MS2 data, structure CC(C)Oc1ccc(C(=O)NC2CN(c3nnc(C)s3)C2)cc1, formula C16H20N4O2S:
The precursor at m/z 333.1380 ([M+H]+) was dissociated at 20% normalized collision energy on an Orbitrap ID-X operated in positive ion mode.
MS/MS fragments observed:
strong (>30%): 163.075 333.138
medium (5-30%): 121.028 154.043
